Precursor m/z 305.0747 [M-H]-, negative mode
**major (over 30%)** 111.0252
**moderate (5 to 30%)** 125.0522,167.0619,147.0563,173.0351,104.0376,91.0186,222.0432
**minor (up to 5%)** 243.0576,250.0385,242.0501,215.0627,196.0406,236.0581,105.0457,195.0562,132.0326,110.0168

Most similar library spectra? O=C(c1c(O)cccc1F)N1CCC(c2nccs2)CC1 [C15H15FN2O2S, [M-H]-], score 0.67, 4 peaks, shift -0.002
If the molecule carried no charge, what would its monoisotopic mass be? 306.0816
Candidate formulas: C10H18N4O3S2 (-0.2 ppm), C15H12F2N2O3 (+1.2 ppm), C8H18ClF2N4O2P (-1.4 ppm), C8H9F3N8O2 (+6.3 ppm), C14H20Cl2O3 (+9.9 ppm); 64 CHNOPSFCl formulas within 10 ppm
Anyone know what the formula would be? C15H12F2N2O3
Functional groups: amide; phenol; benzene ring; aryl fluoride
Output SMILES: CC(=O)Nc1cc(NC(=O)c2ccc(O)cc2F)ccc1F
Structure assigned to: N-(3-acetamido-4-fluorophenyl)-2-fluoro-4-hydroxybenzamide
Which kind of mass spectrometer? Bruker timsTOF Pro 2
Which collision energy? 40 eV
CCS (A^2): 171.3
